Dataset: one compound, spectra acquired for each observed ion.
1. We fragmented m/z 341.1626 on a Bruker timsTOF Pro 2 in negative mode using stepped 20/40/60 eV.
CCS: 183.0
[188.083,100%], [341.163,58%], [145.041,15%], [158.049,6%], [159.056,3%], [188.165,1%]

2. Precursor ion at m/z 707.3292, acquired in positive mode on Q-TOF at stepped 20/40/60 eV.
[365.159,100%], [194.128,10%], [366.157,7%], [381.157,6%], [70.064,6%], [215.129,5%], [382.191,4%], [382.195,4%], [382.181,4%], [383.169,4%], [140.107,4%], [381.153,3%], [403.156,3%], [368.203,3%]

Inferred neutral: 342.1699 from 341.1626 as [M-H]-; 342.1700 from 707.3292 as [2M+Na]+
{"formula": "C18H22N4O3", "fragments": "from the [2M+Na]+ precursor, 365.159 C18H22N4NaO3+; 215.129 C12H15N4+; 140.107 C8H14NO+; 70.064 C4H8N+", "smiles": "CC(C)N1CC(C(=O)N(C)Cc2nc3ccccc3c(=O)[nH]2)CC1=O"}
